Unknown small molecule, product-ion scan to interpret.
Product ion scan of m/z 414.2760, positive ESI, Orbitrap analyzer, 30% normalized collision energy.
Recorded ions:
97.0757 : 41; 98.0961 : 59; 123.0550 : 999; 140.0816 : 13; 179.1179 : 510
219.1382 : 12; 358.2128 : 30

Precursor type [M+H]+; M(neutral) = 414.2760 - 1.0073 = 413.2687 Da.
The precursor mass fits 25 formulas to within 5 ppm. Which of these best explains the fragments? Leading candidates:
C17H35N9OS +0.5 ppm, 100%
C24H35N3O3 +2.1 ppm, 100%
C19H36ClN7O +4.2 ppm, 100%
C18H36N7O2P +4.6 ppm, 100%
Fragment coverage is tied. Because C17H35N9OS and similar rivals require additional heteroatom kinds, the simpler C24H35N3O3 is chosen (+2.1 ppm; RDBE 9).
Fragment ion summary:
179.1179 C10H15N2O+, loss of C14H21NO2
123.0550 C6H7N2O+, loss of C18H29NO2
98.0961 C6H12N+, loss of C18H24N2O3
97.0757 C5H9N2+, loss of C19H27NO3
Record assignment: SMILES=c1cc(C2(CNC(=O)c3c(C)nn(C(C)(C)C)c3C)CCOCC2)ccc1OCC; formula=C24H35N3O3
